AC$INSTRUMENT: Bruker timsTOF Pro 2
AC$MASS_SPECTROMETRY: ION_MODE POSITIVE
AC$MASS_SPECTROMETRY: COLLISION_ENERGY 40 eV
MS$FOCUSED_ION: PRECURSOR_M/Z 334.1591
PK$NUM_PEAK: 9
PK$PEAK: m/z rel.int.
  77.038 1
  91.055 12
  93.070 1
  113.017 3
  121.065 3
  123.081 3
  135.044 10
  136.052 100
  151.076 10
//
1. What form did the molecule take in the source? [M+H]+
2. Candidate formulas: C12H26F3N3S2 (-0.6 ppm), C17H23N3O2S (+2.2 ppm), C11H25F2N3O4S (-4.7 ppm), C11H26Cl2FN5O (+5.9 ppm), C10H24FN3O8 (-8.8 ppm); 47 CHNOPSFCl formulas within 10 ppm
3. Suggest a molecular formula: C17H23N3O2S
4. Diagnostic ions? 91.055 = benzyl/tropylium
5. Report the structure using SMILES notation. N1(c2nccs2)CCC(NCc2cccc(OC)c2OC)CC1
